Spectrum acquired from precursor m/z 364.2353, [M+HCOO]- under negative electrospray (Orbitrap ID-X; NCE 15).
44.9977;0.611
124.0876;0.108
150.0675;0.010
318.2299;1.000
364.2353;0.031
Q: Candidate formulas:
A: C17H29N5O (-0.4 ppm), C17H37NS2 (+1.1 ppm), C16H33NO5 (+3.8 ppm), C14H30FN5O2 (-3.9 ppm)
Q: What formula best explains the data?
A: C17H29N5O
Q: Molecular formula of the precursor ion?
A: C18H30N5O3-
Q: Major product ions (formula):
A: 318.2299 C17H28N5O-; 124.0876 C6H10N3-
Q: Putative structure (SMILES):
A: CCc1cc(CNC(=O)NC2CCN(C3CCCC3)CC2)[nH]n1
